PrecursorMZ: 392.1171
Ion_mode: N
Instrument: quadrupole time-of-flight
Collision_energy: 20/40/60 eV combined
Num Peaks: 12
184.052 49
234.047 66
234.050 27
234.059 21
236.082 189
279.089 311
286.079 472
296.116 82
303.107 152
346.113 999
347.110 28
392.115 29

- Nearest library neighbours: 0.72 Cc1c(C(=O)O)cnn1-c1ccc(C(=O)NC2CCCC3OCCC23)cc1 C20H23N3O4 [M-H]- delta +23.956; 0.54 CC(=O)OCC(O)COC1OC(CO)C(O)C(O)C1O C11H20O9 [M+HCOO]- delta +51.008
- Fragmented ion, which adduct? [M+HCOO]-
- Candidate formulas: C18H21NO4S (-0.7 ppm), C16H15F2N5O2 (-1.4 ppm), C14H23ClN3O3P (+6.7 ppm); 72 CHNOPSFCl formulas within 10 ppm
- From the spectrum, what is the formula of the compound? C16H15F2N5O2
- What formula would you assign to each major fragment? 346.113 C16H14F2N5O2-; 303.107 C15H13F2N4O-; 296.116 C15H14N5O2-; 286.079 C15H10F2N3O-; 279.089 C15H11N4O2-; 236.082 C14H10N3O-; 184.052 C10H6N3O-
- Name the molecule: {1-[3-cyano-6-(difluoromethoxy)quinolin-4-yl]pyrrolidin-3-yl}urea
- Tentative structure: N#Cc1cnc2ccc(OC(F)F)cc2c1N1CCC(NC(N)=O)C1
